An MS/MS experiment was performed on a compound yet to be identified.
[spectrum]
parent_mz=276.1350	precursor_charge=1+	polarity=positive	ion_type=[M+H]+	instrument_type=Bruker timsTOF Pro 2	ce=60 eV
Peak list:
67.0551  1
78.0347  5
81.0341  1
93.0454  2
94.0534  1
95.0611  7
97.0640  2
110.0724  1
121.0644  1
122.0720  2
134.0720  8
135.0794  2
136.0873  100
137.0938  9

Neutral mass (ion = [M+H]+): 276.1350 - 1.0073 = 275.1277 Da.
At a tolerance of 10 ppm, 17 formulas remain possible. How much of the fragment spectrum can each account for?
C11H18FN3O4 -1.5 ppm, 100%
C14H17N3O3 +2.7 ppm, 100%
C12H19F2N3S +3.4 ppm, 100%
C12H14FN7 -6.4 ppm, 100%
Fragment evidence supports C14H17N3O3 and C12H14FN7 equally; accepted formula C14H17N3O3 at +2.7 ppm with RDBE 8.
Product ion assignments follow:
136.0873 C7H10N3+, loss of C7H8O3
134.0720 C7H8N3+, loss of C7H10O3
Portions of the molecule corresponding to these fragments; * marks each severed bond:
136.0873 *Cc1nnc2n1CC(*)CC2
134.0720 *Cc1nnc2n1CC(*)CC2
In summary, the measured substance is COC(=O)C1CCc2nnc(CCc3ccco3)n2C1, of composition C14H17N3O3.
